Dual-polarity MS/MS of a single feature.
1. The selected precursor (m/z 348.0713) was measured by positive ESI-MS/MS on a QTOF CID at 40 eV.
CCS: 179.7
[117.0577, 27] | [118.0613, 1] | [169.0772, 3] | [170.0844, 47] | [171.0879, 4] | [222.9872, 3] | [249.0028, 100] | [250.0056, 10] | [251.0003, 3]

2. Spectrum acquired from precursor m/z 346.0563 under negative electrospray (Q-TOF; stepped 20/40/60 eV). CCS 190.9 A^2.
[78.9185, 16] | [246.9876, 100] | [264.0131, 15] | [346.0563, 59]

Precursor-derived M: 347.0640 from 348.0713 as [M+H]+; 347.0636 from 346.0563 as [M-H]-.
Which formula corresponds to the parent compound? C16H18BrN3O. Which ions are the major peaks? from the [M-H]- precursor, 264.0131 C11H11BrN3-, 246.9876 C11H8BrN2-, 78.9185 Br-. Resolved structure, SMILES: C=CCCC(=O)NC(C)c1nc(-c2ccc(Br)cc2)c[nH]1. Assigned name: N-{1-[4-(4-bromophenyl)-1H-imidazol-2-yl]ethyl}pent-4-enamide.
